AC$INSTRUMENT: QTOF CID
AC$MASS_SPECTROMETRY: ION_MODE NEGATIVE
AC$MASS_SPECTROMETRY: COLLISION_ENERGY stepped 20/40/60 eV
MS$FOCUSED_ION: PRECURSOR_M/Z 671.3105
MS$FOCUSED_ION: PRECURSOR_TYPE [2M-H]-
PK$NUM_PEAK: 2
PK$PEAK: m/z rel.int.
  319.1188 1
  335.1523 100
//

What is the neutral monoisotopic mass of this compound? 336.1586. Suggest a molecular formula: C19H20N4O2. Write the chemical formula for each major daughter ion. 335.1523 C19H19N4O2-. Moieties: amide; methoxy; aniline nitrogen; benzene ring; piperazine; imidazole. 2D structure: COc1cccc(N2CCN(C(=O)c3ccc4[nH]cnc4c3)CC2)c1.
